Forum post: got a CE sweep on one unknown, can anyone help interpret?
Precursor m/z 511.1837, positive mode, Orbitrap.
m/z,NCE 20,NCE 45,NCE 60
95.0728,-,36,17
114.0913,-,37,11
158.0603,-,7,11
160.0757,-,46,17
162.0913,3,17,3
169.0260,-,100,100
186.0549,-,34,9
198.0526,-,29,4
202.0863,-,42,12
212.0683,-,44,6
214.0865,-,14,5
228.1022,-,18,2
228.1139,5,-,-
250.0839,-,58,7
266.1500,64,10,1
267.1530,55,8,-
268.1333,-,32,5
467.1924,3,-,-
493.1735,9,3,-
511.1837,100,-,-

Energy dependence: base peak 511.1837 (C28H26F3N2O4+) at low CE -> 169.0260 (C9H4F3+) at high CE.
Q: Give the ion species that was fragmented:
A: [M+H]+
Q: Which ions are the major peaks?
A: 268.1333 C17H18NO2+, 250.0839 C14H11F3N+, 228.1022 C14H14NO2+, 214.0865 C13H12NO2+, 212.0683 C11H9F3N+, 202.0863 C12H12NO2+, 198.0526 C10H7F3N+, 186.0549 C11H8NO2+
Q: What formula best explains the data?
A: C28H25F3N2O4
Q: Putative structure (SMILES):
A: COc1ccc2nccc(C(=O)CCC3CCN(CC#Cc4cc(F)cc(F)c4F)CC3C(=O)O)c2c1
